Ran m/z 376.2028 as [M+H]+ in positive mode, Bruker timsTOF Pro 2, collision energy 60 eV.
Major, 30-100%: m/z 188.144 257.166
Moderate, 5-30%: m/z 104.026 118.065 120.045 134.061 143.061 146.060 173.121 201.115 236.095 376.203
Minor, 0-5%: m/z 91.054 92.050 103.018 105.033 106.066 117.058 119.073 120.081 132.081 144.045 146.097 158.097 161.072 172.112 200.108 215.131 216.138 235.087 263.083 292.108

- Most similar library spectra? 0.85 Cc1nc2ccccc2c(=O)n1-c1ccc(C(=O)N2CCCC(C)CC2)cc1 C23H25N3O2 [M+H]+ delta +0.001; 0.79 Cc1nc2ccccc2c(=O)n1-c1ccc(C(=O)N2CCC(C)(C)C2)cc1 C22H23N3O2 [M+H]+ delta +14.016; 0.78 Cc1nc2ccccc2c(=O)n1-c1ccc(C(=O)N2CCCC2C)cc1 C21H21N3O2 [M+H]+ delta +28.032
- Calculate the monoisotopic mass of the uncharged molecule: 375.1947
- Possible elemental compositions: C17H30ClF4NO (+0.8 ppm), C23H25N3O2 (+2.3 ppm), C19H31ClFNO3 (-5.7 ppm), C11H22F5N9 (+9.8 ppm); 60 CHNOPSFCl formulas within 10 ppm
- Neutral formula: C23H25N3O2
- Label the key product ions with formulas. 201.115 C13H15NO+; 188.144 C13H18N+; 173.121 C12H15N+
- Identify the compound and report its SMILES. n1c(C)n(-c2ccc(C(=O)N3CCCC(C)(C)C3)cc2)c(=O)c2ccccc12
